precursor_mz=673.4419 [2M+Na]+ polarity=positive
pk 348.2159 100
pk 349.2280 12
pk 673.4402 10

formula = C19H27N5
fragments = 348.2159 C19H27N5Na+
instrument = Bruker timsTOF Pro 2
collision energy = 20 eV
ccs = 284.9
